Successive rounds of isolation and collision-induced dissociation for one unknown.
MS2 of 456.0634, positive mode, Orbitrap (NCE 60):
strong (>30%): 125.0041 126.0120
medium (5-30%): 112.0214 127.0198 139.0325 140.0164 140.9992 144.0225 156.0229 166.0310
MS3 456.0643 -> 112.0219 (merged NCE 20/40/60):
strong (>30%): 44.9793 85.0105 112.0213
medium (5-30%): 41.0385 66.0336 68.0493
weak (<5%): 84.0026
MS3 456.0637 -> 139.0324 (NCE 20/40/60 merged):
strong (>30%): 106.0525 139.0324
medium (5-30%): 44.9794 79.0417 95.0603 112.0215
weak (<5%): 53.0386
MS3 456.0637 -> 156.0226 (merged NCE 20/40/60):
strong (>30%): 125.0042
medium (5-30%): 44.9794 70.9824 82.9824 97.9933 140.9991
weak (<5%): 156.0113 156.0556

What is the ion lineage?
C16H18N5O7S2+ -(C11H12N4O7S)-> C5H6NS+
C16H18N5O7S2+ -(C11H12N2O6S)-> C5H6N3OS+
ADDUCT	[M+H]+
FORMULA	C16H17N5O7S2
CLASS	Lactams / Beta lactams
SMILES	N(C(=O)C(=NOC)c1csc(N)n1)C1C(=O)N2C(C(=O)O)=C(COC(C)=O)CSC12
NAME	cefotaxime
REPORTED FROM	Melodinus khasianus, Melodinus cochinchinensis
